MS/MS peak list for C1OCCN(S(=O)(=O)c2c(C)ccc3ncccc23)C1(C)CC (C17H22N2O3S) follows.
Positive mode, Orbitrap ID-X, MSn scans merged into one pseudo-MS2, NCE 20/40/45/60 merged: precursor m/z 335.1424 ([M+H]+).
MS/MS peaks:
335.1423 64 C17H23N2O3S+
206.0271 54 C10H8NO2S+
158.0600 100
143.0729 58 C10H9N+
142.0651 38 C10H8N+
130.0651 38 C9H8N+
115.0542 22
95.0491 23 C6H7O+
